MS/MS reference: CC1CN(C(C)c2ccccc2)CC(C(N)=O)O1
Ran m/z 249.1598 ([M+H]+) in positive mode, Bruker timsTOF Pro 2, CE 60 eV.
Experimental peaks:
[77.0392,100] "C6H5+"
[105.0703,65] "C8H9+"
[79.0549,49] "C6H7+"
[103.0548,43] "C8H7+"
[100.0752,4] "C5H10NO+"
[72.0815,3] "C4H10N+"
Collision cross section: 154.2
